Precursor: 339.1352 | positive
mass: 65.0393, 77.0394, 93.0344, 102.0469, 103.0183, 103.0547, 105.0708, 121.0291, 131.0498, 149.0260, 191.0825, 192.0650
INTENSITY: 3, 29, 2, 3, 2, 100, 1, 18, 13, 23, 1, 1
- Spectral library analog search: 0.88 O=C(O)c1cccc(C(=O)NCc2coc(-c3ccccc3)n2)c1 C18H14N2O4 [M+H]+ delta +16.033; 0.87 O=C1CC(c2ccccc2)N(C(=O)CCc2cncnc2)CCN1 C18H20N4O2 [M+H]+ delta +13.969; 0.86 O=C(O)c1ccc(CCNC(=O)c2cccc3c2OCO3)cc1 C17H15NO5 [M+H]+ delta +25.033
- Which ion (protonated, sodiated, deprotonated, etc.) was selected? [M+H]+
- Which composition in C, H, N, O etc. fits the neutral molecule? C19H18N2O4
- Assign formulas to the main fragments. 131.0498 C9H7O+, 121.0291 C7H5O2+, 103.0547 C8H7+, 77.0394 C6H5+
- Substructure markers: 77.0394 = phenyl
- Enter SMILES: O=C1CC(c2ccccc2)N(C(=O)c2ccc(C(=O)O)cc2)CCN1
- Instrument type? Bruker timsTOF Pro 2
- Which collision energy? 60 eV
